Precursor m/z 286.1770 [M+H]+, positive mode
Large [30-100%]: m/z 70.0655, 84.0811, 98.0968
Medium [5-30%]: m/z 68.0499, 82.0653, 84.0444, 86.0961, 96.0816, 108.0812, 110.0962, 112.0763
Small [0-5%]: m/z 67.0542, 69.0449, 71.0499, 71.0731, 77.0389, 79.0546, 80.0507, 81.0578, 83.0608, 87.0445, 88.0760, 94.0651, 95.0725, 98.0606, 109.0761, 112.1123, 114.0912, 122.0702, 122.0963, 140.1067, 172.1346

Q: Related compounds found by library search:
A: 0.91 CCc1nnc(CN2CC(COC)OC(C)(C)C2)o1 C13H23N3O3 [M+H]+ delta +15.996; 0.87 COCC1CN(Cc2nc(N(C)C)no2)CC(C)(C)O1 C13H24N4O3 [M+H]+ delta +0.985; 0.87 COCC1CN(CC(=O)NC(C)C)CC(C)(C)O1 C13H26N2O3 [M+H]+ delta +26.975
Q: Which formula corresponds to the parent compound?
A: C13H23N3O4
Q: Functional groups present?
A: methoxy; tertiary amine; morpholine
Q: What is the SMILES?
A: COCc1nc(CN2CC(COC)OC(C)(C)C2)no1
Q: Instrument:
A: Bruker timsTOF Pro 2
Q: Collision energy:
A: 60 eV
Q: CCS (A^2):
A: 163.2
